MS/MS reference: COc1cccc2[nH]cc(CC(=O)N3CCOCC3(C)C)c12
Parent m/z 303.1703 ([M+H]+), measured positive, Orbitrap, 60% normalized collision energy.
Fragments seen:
(44.0493, 17)[C2H6N+] (70.0285, 3)[C3H4NO+] (72.0441, 4)[C3H6NO+] (103.0540, 5) (116.1068, 3)[C6H14NO+]
(117.0571, 11)[C8H7N+] (130.0650, 62)[C9H8N+] (132.0807, 35)[C9H10N+] (145.0522, 10)[C9H7NO+] (148.0756, 29)[C9H10NO+]
(158.0713, 10) (160.0757, 100)[C10H10NO+]
